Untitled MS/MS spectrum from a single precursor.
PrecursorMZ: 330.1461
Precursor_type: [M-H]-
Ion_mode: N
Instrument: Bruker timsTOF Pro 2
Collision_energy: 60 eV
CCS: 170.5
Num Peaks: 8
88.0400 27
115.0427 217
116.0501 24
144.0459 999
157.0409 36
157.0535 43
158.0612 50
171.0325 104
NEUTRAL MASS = 331.1532
PRECURSOR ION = C17H20N3O4-
FRAGMENTS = 171.0325 C10H5NO2-; 158.0612 C10H8NO-; 157.0535 C10H7NO-; 157.0409 C9H5N2O-; 144.0459 C9H6NO-; 115.0427 C8H5N-
FORMULA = C17H21N3O4
RDBE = 9
GROUPS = amide, methoxy, benzene ring, indole, morpholine
SMILES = CNC(=O)C1CN(C(=O)Cc2c[nH]c3cccc(OC)c23)CCO1
NAME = 4-[2-(4-methoxy-1H-indol-3-yl)acetyl]-N-methylmorpholine-2-carboxamide
